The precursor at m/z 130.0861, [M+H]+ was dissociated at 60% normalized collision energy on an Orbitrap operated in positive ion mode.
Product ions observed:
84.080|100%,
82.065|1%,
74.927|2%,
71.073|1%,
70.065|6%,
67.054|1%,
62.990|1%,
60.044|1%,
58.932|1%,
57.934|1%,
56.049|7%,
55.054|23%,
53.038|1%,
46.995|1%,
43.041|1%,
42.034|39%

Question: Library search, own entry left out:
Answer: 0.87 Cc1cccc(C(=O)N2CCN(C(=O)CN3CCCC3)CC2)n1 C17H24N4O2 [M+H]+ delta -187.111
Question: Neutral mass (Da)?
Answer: 129.0790
Question: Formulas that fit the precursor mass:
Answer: C6H11NO2 (-1.2 ppm)
Question: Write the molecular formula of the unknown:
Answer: C6H11NO2
Question: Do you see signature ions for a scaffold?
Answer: 70.065 = pyrrolinium (proline/pyrrolidine immonium)
Question: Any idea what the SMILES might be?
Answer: C(C(=O)O)N1CCCC1
Question: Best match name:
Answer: 2-(Pyrrolidin-1-yl)acetic acid
